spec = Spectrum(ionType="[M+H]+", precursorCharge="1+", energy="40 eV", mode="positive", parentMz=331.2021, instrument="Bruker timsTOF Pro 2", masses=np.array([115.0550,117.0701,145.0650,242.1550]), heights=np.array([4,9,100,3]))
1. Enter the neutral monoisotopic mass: 330.1943
2. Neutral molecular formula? C19H26N2O3
3. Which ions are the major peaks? 145.0650 C10H9O+; 117.0701 C9H9+; 115.0550 C9H7+
4. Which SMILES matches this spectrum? CN(CC(=O)O)C1CCCN(C(=O)c2ccc3c(c2)CCC3)CC1
